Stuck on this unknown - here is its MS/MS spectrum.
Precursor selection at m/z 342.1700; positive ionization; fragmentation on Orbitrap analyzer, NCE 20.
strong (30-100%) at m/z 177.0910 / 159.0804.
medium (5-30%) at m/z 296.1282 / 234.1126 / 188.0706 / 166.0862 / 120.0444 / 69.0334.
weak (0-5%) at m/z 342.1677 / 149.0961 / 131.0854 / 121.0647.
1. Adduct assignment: [M+H]+
2. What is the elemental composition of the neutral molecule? C20H23NO4
3. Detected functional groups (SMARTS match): ester; amide; benzene ring
4. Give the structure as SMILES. c1ccc(NC(=O)CCCOc2ccccc2C)c(C(=O)OCC)c1
